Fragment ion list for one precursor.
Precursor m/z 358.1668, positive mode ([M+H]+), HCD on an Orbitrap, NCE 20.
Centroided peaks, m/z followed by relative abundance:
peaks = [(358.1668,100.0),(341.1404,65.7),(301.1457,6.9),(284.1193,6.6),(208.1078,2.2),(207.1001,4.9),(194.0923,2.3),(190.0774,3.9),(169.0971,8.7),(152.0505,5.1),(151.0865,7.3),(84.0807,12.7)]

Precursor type [M+H]+; M(neutral) = 358.1668 - 1.0073 = 357.1595 Da.
5 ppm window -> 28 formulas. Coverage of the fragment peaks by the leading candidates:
C10H24FN7O4S +0.2 ppm, 83%
C11H28N5O4PS -1.2 ppm, 83%
C18H20FN5O2 -1.6 ppm, 100%
C9H22F2N9O2P -1.9 ppm, 94%
C19H24N3O2P -3.1 ppm, 96%
Most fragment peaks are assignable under C18H20FN5O2, so it is kept (-1.6 ppm, RDBE 11).
Proposed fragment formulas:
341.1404 C18H18FN4O2+, loss of ammonia (H3N)
301.1457 C16H18FN4O+, loss of C2H3NO
284.1193 C16H15FN3O+, loss of C2H6N2O
207.1001 C10H13N3O2+, loss of C8H8FN2
84.0807 C5H10N+, loss of C13H11FN4O2; tetrahydropyridinium (piperidine type)
What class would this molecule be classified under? Benzonitriles
This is Trelagliptin (C18H20FN5O2): n1(C)c(=O)cc(N2CCCC(N)C2)n(Cc2cc(F)ccc2C#N)c1=O
